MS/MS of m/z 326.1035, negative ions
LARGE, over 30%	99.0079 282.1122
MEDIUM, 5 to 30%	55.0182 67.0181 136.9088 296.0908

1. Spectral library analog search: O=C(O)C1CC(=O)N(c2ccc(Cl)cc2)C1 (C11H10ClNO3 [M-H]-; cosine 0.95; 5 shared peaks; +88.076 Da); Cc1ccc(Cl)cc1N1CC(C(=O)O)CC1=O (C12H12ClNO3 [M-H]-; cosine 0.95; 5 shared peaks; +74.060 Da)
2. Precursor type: [M-H]-
3. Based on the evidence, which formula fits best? C18H17NO5
4. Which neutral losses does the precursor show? CO2 (carbon dioxide) to 282.1122
5. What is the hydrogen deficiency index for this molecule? 11
6. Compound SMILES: COc1ccccc1Oc1ccc(N2CC(C(=O)O)CC2=O)cc1
7. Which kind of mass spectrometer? Orbitrap ID-X
8. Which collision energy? NCE 30
